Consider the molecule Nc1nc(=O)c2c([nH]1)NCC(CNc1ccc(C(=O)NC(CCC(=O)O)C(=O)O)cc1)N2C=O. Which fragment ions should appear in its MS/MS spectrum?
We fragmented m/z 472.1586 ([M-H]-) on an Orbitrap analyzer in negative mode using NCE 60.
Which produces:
68.025 [37]  92.050 [23] [C6H6N-]  95.036 [33] [C3H3N4-]  102.056 [23] [C4H8NO2-]  128.035 [100] [C5H6NO3-]  177.103 [37] [C10H13N2O-]  228.125 [70]  272.114 [45]
